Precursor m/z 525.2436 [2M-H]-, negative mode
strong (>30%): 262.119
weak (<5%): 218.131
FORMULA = C13H17N3O3
SMILES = Cc1nccnc1C(=O)N1CCCCC1CC(=O)O
INSTRUMENT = Bruker timsTOF Pro 2
COLLISION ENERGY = 20 eV
CCS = 223.7
